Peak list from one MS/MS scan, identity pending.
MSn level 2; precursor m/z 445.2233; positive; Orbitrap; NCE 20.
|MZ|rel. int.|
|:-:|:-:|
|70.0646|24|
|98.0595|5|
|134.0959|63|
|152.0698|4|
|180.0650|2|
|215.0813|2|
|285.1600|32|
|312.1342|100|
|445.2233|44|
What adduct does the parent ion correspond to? [M+H]+
What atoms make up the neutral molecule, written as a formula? C26H28N4O3
Substructures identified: amide, lactam, benzene ring, pyrrolidine
Annotation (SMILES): Cc1ccc(-c2noc(C3CCCN3C(=O)C3CC(=O)N(c4ccc(C)c(C)c4)C3)n2)cc1
Any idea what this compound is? 1-(3,4-DIMETHYLPHENYL)-4-{2-[3-(4-METHYLPHENYL)-1,2,4-OXADIAZOL-5-YL]PYRROLIDINE-1-CARBONYL}PYRROLIDIN-2-ONE
